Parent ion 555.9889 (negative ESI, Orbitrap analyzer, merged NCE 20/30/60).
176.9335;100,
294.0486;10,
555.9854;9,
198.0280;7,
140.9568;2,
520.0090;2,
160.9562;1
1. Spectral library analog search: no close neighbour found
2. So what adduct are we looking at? [M+Cl]-
3. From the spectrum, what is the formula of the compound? C20H16Cl2F3N3O4S
4. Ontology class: Triazoles
5. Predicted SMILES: OCC1OC(Sc2ccc(Cl)c(Cl)c2)C(O)C(n2cc(-c3cc(F)c(F)c(F)c3)nn2)C1O
